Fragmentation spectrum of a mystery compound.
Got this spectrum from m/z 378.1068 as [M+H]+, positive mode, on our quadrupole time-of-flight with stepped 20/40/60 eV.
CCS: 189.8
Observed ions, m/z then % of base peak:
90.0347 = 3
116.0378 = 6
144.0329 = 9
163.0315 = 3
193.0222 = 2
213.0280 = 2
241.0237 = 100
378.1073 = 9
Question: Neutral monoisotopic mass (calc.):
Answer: 377.0987
Question: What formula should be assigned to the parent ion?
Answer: C18H15F3N3O3+
Question: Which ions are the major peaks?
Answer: 241.0237 C10H4F3N2O2+
Question: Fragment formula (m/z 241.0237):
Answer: C10H4F3N2O2+
Question: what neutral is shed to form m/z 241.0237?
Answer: C8H11NO
Question: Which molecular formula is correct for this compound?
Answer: C18H14F3N3O3
Question: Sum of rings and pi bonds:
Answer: 12
Question: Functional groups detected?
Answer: amide, methoxy, benzene ring, trifluoromethyl
Question: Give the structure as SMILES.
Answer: COc1cc(C)ccc1NC(=O)c1ccc(-c2noc(C(F)(F)F)n2)cc1
